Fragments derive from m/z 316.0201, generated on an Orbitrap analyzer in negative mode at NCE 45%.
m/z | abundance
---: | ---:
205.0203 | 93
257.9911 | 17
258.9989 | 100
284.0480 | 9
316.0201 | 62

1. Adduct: [M-H]-
2. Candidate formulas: C16H12ClNO2S (-1.1 ppm), C11H9F2N3O4S (-2.5 ppm), C10H12F4NO2PS (+3.6 ppm); 38 CHNOPSFCl formulas within 5 ppm
3. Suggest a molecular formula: C16H12ClNO2S
4. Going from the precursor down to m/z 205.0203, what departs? C6H4Cl
5. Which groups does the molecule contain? benzene ring, pyridine, aryl chloride
6. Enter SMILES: Cn1c(=O)c(Sc2ccc(Cl)cc2)c(O)c2ccccc21
